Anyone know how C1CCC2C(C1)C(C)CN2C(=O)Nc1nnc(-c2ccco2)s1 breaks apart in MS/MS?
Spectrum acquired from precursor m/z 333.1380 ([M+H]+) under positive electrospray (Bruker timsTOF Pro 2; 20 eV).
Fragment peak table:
|peak_mz|Height|annotation|
|-----|-----|-----|
|109.065|3|C7H9O+|
|140.144|30|C9H18N+|
|166.123|57|C10H16NO+|
|194.002|42|C7H4N3O2S+|
|333.138|100|C16H21N4O2S+|
